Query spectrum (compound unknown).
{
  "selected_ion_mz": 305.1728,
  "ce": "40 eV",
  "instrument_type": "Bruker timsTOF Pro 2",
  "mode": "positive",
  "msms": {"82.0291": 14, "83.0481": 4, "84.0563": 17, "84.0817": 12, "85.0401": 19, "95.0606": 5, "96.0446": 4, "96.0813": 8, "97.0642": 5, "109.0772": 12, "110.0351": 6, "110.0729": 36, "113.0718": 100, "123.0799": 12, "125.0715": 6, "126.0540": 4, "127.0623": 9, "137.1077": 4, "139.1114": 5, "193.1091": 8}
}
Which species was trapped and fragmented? [M+H]+. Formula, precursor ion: C14H21N6O2+. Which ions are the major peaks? 113.0718 C5H9N2O+; 85.0401 C3H5N2O+; 84.0817 C5H10N+; 84.0563 C3H6N3+; 82.0291 C4H4NO+. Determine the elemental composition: C14H20N6O2. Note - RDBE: 8. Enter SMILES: c1(OC2CCCC2NC(=O)c2cnnn2C)cnn(CC)c1.
